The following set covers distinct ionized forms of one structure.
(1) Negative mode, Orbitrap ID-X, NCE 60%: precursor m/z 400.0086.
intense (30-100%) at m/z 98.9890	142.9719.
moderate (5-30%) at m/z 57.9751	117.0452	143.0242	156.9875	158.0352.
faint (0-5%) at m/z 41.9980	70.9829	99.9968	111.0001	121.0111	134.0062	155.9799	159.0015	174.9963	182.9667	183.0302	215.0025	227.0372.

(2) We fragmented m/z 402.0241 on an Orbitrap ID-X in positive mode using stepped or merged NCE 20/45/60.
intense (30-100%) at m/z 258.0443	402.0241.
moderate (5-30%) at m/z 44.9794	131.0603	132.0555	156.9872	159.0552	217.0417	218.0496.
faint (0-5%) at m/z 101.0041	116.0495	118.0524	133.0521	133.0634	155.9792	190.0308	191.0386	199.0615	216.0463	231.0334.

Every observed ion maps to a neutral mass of 401.0159 from 400.0086 as [M-H]-, 401.0168 from 402.0241 as [M+H]+.
What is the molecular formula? C17H12ClN5OS2. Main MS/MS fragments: from the [M+H]+ precursor, 258.0443 C11H8N5OS+, 218.0496 C9H8N5S+, 156.9872 C7H6ClS+, 44.9794 CHS+. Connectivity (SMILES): O=C(CSc1ccc(Cl)cc1)Nc1ccc(-c2nn3cnnc3s2)cc1.
